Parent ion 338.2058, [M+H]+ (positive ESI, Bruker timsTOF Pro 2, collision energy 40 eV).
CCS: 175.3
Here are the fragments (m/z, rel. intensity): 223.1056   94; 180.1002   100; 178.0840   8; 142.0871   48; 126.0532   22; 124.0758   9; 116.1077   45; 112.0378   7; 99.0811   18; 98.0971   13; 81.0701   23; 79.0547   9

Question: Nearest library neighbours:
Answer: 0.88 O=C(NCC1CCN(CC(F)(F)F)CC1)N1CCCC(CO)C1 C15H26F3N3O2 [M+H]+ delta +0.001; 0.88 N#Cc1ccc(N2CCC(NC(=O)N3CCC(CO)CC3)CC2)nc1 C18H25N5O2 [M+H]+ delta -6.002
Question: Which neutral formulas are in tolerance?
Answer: C15H26F3N3O2 (+2.4 ppm), C18H25F2N3O (+5.8 ppm), C10H27N9O2S (-6.9 ppm); 26 CHNOPSFCl formulas within 10 ppm
Question: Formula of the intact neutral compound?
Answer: C15H26F3N3O2
Question: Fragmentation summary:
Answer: 223.1056 C9H14F3N2O+; 180.1002 C8H13F3N+; 142.0871 C7H12NO2+; 126.0532 C4H7F3N+; 116.1077 C6H14NO+; 99.0811 C6H11O+; 98.0971 C6H12N+; 81.0701 C6H9+
Question: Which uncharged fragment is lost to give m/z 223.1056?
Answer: C6H13NO
Question: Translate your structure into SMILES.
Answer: O=C(NCC1CCN(CC(F)(F)F)CC1)N1CCC(CO)CC1
